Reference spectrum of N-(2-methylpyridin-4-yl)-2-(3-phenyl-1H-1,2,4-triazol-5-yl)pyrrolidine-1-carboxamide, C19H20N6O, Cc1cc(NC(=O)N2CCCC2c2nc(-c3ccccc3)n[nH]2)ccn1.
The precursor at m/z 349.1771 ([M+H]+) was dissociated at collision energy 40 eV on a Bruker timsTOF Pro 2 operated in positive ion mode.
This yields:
[70.0664, 55] [C4H8N+] [135.0559, 1000] [C7H7N2O+] [146.0718, 700] [C8H8N3+] [198.1034, 175] [C12H12N3+] [215.1300, 112] [C12H15N4+] [241.1085, 25] [C13H13N4O+]
